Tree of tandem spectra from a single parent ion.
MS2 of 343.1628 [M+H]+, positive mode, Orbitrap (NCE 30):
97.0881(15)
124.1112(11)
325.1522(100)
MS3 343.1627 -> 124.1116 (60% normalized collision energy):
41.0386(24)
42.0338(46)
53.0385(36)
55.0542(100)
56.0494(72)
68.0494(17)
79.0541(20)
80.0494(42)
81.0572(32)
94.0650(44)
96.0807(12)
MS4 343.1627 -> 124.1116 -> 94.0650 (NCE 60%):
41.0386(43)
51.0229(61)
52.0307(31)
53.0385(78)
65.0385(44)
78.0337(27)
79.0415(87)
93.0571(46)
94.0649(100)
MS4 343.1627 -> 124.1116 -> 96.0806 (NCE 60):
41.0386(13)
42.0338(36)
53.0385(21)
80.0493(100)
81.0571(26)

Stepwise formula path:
C17H22F3N2O2+ -(C9H8F3NO2)-> C8H14N+ -(C2H6)-> C6H8N+
C17H22F3N2O2+ -(C9H8F3NO2)-> C8H14N+ -(C2H4)-> C6H10N+
{"formula": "C17H21F3N2O2", "smiles": "CC1(O)CCCN(C2CCN(c3ccccc3C(F)(F)F)C2=O)C1"}
